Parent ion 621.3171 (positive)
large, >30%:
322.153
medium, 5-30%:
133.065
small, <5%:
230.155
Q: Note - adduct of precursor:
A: [2M+Na]+
Q: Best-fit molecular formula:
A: C17H21N3O2
Q: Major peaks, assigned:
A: 322.153 C17H21N3NaO2+; 133.065 C9H9O+
Q: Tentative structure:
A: CCc1ccccc1C(=O)N1CCCCCC1c1ncon1
Q: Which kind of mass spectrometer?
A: Bruker timsTOF Pro 2
Q: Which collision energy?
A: 40 eV
Q: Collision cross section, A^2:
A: 242.4
